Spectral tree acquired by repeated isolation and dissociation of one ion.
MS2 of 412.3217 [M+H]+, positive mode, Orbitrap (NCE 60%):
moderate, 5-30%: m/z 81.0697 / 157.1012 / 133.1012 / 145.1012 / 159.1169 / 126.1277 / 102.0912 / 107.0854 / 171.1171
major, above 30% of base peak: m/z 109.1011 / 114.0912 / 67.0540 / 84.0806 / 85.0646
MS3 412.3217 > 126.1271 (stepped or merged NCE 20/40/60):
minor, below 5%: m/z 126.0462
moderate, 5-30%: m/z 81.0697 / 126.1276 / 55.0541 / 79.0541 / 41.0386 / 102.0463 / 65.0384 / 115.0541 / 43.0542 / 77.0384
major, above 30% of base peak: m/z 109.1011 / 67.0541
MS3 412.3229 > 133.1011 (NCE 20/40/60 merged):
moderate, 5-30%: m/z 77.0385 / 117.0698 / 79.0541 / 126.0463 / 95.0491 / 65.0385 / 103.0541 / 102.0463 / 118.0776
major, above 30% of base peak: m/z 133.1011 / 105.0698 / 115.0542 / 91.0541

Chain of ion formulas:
C27H42NO2+ -(C19H26O2)-> C8H16N+
C27H42NO2+ -(C17H29NO2)-> C10H13+
formula: C27H41NO2
smiles: CC1=C2CC3C(CC=C4CC(O)CCC43C)C2CCC12OC1CC(C)CNC1C2C
name: Cyclopamine
